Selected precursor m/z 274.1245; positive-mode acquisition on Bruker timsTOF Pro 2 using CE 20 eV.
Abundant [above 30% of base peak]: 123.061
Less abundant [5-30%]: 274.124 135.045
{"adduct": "[M+H]+", "candidate_formulas": "C11H19F4NS (-0.8 ppm), C16H16FNO2 (+2.6 ppm), C6H17F2N7OS (-4.1 ppm), C11H17ClFN5 (+5.8 ppm), C9H21F2N3S2 (+10.0 ppm); 21 CHNOPSFCl formulas within 10 ppm", "formula": "C16H16FNO2", "fragments": "135.045 C8H7O2+, 123.061 C8H8F+", "smiles": "C(NCc1cc(C)ccc1F)c1ccc(C(=O)O)cc1"}
